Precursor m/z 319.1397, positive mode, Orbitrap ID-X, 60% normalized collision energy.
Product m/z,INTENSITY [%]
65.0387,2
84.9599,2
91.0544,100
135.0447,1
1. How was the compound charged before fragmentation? [M+H]+
2. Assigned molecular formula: C15H18N4O4
3. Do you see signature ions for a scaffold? 91.0544 = benzyl/tropylium
4. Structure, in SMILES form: CCOC(=O)N(C)c1c(N)n(Cc2ccccc2)c(=O)[nH]c1=O
